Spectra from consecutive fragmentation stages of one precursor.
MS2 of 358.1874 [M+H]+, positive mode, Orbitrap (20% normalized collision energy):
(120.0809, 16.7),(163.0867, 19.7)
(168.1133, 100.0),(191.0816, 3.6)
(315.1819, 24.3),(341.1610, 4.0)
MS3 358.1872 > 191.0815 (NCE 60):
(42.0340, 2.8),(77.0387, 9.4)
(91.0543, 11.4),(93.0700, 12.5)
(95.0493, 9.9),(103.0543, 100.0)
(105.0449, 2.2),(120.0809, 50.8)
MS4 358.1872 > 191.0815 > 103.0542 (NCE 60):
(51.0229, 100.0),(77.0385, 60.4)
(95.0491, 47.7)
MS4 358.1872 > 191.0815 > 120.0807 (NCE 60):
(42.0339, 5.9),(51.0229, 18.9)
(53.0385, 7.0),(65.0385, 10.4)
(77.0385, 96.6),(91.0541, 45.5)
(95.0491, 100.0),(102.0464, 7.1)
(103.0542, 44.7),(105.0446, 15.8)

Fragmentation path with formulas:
C18H24N5O3+ -(C8H13N3O)-> C10H11N2O2+ -(C2H4N2O2)-> C8H7+
C18H24N5O3+ -(C8H13N3O)-> C10H11N2O2+ -(C2HNO2)-> C8H10N+
Molecular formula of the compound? C18H23N5O3. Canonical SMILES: C(Cc1ccccc1)(NC(N)=O)C(=O)N1CCC(c2nc(C)no2)CC1.
